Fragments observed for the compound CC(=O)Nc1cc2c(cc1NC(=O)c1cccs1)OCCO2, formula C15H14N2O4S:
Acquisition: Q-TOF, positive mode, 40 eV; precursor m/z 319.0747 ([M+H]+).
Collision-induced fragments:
110.990:999[C5H3OS+] 112.986:45 163.050:36[C8H7N2O2+] 166.074:74[C8H10N2O2+] 191.082:77[C10H11N2O2+] 203.027:47[C10H7N2OS+] 231.022:68[C11H7N2O2S+] 259.053:211[C13H11N2O2S+]
Collision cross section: 170.1
